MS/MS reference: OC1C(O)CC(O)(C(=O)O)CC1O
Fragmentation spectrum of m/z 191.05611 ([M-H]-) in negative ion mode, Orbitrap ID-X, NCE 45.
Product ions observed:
idx	MZ	relative abundance
1	44.99765	40
2	59.01320	19
3	71.01322	8
4	73.02882	8
5	85.02882	100
6	87.00809	18
7	93.03389	25
8	109.02898	10
9	111.04448	10
10	127.03931	14
11	191.05502	63
